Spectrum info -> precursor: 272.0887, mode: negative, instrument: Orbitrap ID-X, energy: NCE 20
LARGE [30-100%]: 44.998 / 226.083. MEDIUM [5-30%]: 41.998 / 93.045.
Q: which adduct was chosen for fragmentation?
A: [M+HCOO]-
Q: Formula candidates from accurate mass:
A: C7H15F2N3OS (+0.5 ppm), C9H13N3O4 (-0.5 ppm), C9H19ClFNS (-2.6 ppm)
Q: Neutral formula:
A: C9H13N3O4
Q: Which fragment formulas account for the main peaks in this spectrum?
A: 226.083 C9H12N3O4-, 93.045 C5H5N2-, 41.998 CNO-
Q: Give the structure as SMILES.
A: C1C(O)C(CO)OC1n1ccc(N)nc1=O
